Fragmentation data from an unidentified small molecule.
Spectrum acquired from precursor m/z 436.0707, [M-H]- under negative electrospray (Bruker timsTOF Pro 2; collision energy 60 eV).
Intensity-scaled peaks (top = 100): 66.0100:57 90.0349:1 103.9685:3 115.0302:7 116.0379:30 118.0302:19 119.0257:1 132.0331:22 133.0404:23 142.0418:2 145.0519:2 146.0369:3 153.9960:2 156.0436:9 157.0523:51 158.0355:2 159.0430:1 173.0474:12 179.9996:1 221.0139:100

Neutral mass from [M-H]-: 436.0707 + 1.0073 = 437.0780 Da.
287 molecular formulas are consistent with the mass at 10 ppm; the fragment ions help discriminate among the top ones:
C22H16ClN3O5 +0.3 ppm, 100%
C21H16N3O6P +0.7 ppm, 100%
C18H14F3N5O3S +2.4 ppm, 100%
Fragment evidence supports C18H14F3N5O3S and C22H16ClN3O5 equally; accepted formula C18H14F3N5O3S at +2.4 ppm with RDBE 13.
Main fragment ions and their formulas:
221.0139 C8H5N4O2S-, loss of C10H8F3NO
157.0523 C8H5N4-, loss of C10H8F3NO3S
66.0100 C2N3-, loss of C16H13F3N2O3S
The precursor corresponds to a C18H14F3N5O3S species with structure O=C(NCCc1ccc(C(F)(F)F)cc1)c1nc2n(n1)-c1ccccc1S(=O)(=O)N2.
